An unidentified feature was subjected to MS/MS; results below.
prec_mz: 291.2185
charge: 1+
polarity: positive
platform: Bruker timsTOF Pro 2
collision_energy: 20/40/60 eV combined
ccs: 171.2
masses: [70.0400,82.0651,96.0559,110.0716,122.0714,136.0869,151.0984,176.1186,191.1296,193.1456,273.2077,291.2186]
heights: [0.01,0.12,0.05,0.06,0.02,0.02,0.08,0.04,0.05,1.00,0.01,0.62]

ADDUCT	[M+H]+
FORMULA	C16H26N4O
SMILES	N1(C(=O)CC(C)(C)C)CCC(c2nncn2C2CC2)CC1
NAME	1-[4-(4-cyclopropyl-4H-1,2,4-triazol-3-yl)piperidin-1-yl]-3,3-dimethylbutan-1-one
